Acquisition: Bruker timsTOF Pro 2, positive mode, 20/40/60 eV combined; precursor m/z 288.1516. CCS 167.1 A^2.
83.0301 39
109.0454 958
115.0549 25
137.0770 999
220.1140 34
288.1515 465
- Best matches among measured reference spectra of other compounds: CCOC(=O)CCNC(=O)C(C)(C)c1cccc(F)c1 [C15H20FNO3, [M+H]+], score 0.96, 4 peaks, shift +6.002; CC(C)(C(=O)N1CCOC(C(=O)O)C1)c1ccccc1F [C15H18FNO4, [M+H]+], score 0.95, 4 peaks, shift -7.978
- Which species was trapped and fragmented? [M+H]+
- Formula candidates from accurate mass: C15H23ClFNO (-3.1 ppm), C16H18FN3O (+3.2 ppm), C9H15F2N9 (+8.6 ppm); 16 CHNOPSFCl formulas within 10 ppm
- What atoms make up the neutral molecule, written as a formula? C16H18FN3O
- Major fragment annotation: 220.1140 C13H15FNO+; 137.0770 C9H10F+; 109.0454 C7H6F+
- Which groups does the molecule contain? amide; benzene ring; imidazole; aryl fluoride
- Top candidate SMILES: CC(C)(C(=O)N1CC(n2ccnc2)C1)c1ccccc1F
